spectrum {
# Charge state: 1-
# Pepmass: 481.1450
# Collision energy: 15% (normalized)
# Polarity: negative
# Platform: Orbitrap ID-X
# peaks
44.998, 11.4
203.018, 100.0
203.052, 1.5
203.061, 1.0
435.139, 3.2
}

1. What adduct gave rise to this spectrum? [M+HCOO]-
2. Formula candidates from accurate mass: C19H19F3N6O3 (-0.6 ppm), C23H22FN4O2P (+0.8 ppm), C25H17FN6O (+4.6 ppm); 119 CHNOPSFCl formulas within 5 ppm
3. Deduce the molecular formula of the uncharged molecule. C19H19F3N6O3
4. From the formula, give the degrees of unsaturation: 12
5. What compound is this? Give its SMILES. c12ccc(OCC3CCN(C(=O)Nc4ccccc4OC)C3)nn1c(C(F)(F)F)nn2
